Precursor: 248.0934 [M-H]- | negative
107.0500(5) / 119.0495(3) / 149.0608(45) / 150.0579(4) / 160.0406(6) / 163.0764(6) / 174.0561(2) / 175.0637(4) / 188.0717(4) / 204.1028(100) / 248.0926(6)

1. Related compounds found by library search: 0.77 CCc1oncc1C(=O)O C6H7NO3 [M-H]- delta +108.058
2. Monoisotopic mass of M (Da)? 249.1001
3. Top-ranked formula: C13H15NO4
4. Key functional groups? carboxylic acid, amide, methoxy, benzene ring
5. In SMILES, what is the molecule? COc1cccc(C(=O)NC2(CC(=O)O)CC2)c1
6. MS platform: Bruker timsTOF Pro 2
7. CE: 20 eV
8. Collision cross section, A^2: 159.2
